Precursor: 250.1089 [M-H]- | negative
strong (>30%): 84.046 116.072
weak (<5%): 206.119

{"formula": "C13H17NO4", "fragments": "116.072 C5H10NO2-, 84.046 C4H6NO-", "groups": "carboxylic acid, amide, methoxy, benzene ring", "smiles": "C(=O)(O)c1cccc(CNC(=O)C(C)(C)OC)c1", "instrument": "Bruker timsTOF Pro 2", "collision_energy": "40 eV", "ccs": "167.1"}
